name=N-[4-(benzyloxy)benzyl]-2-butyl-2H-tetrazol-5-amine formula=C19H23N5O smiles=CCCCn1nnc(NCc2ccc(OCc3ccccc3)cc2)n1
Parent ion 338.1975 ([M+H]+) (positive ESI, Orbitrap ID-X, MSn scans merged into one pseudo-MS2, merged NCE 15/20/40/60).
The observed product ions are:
strong (>30%): 154.108 [C6H12N5+] 98.046 [C2H4N5+]
medium (5-30%): 91.054 [C7H7+] 57.070 [C4H9+] 70.040 55.029
weak (<5%): 42.034 41.039 [C3H5+]
